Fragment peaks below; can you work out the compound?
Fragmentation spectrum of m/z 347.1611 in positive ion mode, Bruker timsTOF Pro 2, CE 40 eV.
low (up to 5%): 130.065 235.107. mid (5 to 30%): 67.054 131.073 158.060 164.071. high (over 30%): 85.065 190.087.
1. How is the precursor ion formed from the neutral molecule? [M+H]+
2. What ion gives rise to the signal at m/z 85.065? C5H9O+
3. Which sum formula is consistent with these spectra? C18H22N2O5
4. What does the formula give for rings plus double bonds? 9
5. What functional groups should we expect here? ester, amide, lactam, methoxy, benzene ring
6. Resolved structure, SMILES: COC(=O)c1ccc2c(c1)CCC(NC(=O)C1CCCCO1)C(=O)N2
